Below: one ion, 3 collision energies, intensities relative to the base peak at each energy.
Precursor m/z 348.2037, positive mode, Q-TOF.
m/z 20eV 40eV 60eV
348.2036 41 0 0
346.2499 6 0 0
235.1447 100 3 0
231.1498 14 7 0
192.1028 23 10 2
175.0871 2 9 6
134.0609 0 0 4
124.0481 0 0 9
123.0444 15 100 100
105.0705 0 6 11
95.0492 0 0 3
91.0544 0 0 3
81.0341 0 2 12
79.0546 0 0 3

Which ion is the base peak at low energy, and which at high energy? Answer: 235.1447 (C13H19N2O2+) and 123.0444 (C7H7O2+), respectively.
1. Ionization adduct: [M+H]+
2. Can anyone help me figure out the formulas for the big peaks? 235.1447 C13H19N2O2+; 192.1028 C11H14NO2+; 123.0444 C7H7O2+; 81.0341 C5H5O+
3. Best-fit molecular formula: C17H25N5O3
4. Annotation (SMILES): Cc1cc(C(=O)NC2CCN(Cc3nc(N(C)C)no3)CC2)c(C)o1
